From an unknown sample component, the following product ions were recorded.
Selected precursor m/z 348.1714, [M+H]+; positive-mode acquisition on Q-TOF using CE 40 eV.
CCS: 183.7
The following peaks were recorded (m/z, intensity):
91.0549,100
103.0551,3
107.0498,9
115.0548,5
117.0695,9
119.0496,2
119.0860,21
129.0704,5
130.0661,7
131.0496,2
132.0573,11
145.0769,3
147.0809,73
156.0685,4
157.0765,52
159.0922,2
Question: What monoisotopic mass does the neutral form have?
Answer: 347.1634
Question: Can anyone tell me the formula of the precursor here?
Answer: C21H22N3O2+
Question: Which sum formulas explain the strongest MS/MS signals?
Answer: 157.0765 C10H9N2+; 147.0809 C10H11O+; 91.0549 C7H7+
Question: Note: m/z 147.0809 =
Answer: C10H11O+
Question: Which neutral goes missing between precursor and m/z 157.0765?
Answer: C11H13NO2
Question: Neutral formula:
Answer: C21H21N3O2
Question: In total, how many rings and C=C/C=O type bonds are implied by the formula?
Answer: 13
Question: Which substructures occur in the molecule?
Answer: amide, methoxy, benzene ring, imidazole
Question: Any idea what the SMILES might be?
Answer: COc1ccccc1C1(C(=O)NCc2nccn2-c2ccccc2)CC1
